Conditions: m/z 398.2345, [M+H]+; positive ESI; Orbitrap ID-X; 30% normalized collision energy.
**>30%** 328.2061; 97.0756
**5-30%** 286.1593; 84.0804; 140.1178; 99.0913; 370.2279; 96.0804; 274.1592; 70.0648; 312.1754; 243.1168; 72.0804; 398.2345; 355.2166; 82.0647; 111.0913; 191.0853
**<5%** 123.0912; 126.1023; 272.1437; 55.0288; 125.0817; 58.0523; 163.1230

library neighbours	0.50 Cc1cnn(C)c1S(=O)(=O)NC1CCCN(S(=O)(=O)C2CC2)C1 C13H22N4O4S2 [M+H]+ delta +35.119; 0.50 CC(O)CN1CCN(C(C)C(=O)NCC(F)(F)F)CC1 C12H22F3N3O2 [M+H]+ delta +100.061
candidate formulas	C14H32FN7O3S (+0.2 ppm), C25H27N5 (+1.5 ppm), C16H36ClN5O2S (-1.5 ppm); 23 CHNOPSFCl formulas within 5 ppm
formula	C25H27N5
class	Dibenzocycloheptenes
name	AT-56
smiles	C1CC(=C2c3ccccc3C=Cc3ccccc32)CCN1CCCCc1nn[nH]n1
